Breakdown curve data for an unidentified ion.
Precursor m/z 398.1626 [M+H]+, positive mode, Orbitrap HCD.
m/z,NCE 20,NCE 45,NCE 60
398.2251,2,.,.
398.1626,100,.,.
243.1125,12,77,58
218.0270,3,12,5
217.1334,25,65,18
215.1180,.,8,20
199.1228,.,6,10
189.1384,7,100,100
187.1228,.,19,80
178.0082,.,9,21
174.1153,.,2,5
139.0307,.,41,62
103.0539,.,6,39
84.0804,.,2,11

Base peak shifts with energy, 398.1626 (C22H25ClN3O2+) first, then 189.1384 (C12H17N2+) at the top of the ramp.
1. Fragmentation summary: 243.1125 C14H15N2O2+, 217.1334 C13H17N2O+, 215.1180 C13H15N2O+, 189.1384 C12H17N2+, 187.1228 C12H15N2+, 139.0307 C8H8Cl+, 103.0539 C8H7+, 84.0804 C5H10N+
2. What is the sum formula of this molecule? C22H24ClN3O2
3. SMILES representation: CN1C(=O)C2CCCCN2c2ccc(C(=O)NCCc3ccc(Cl)cc3)cc21
4. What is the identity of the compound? N-[2-(4-CHLOROPHENYL)ETHYL]-5-METHYL-6-OXO-5H,6H,6AH,7H,8H,9H,10H-PYRIDO[1,2-A]QUINOXALINE-3-CARBOXAMIDE
